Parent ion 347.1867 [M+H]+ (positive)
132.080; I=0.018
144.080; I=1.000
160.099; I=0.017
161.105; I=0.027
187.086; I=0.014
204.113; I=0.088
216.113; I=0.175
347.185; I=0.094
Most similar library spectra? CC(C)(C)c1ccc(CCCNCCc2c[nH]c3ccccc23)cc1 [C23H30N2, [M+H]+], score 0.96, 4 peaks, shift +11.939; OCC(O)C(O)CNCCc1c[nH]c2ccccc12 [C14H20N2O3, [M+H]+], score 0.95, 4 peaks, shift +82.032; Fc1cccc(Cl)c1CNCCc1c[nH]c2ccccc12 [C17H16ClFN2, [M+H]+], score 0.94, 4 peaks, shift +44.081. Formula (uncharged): C21H22N4O. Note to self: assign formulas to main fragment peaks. 216.113 C12H14N3O+; 204.113 C11H14N3O+; 144.080 C10H10N+. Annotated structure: CCn1cc(NC(=O)NCc2ccc3[nH]c(C)cc3c2)c2ccccc21. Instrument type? Orbitrap ID-X. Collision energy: NCE 15%.
